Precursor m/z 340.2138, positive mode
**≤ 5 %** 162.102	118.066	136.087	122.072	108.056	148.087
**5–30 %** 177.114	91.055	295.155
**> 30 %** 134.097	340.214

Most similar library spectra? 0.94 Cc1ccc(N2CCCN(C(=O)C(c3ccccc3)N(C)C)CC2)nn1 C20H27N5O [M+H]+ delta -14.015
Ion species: [M+H]+
What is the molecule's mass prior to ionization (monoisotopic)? 339.2059
From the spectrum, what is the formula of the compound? C19H25N5O
Label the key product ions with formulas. 295.155 C17H19N4O+; 177.114 C9H13N4+; 162.102 C9H12N3+; 134.097 C9H12N+; 91.055 C7H7+
Telltale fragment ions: 91.055 = benzyl/tropylium
Common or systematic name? 2-(dimethylamino)-2-phenyl-1-[4-(pyridazin-3-yl)-1,4-diazepan-1-yl]ethan-1-one
Putative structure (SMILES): c1(N2CCCN(C(=O)C(c3ccccc3)N(C)C)CC2)cccnn1
Which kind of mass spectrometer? Bruker timsTOF Pro 2
Which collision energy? stepped 20/40/60 eV
Collision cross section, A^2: 173.8
